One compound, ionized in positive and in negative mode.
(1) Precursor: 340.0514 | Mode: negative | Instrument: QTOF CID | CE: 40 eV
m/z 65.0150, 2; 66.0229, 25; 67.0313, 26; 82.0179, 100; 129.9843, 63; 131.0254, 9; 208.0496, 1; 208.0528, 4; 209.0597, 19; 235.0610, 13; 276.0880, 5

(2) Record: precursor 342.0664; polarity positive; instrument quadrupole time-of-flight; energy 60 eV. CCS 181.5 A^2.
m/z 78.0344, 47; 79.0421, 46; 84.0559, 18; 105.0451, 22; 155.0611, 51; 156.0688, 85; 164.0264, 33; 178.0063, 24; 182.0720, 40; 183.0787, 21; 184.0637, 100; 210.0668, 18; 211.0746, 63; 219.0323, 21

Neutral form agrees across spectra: 341.0587 from 340.0514 as [M-H]-, 341.0591 from 342.0664 as [M+H]+.
What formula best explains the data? C15H11N5O3S. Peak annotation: from the [M+H]+ precursor, 219.0323 C9H7N4OS+; 182.0720 C11H8N3+; 105.0451 C6H5N2+; 79.0421 C5H5N+; 78.0344 C5H4N+. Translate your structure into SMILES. c1cc(NS(=O)(=O)c2c[nH]cn2)cc2oc(-c3ccccn3)nc12. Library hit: N-[2-(pyridin-2-yl)-1,3-benzoxazol-6-yl]-1H-imidazole-4-sulfonamide.
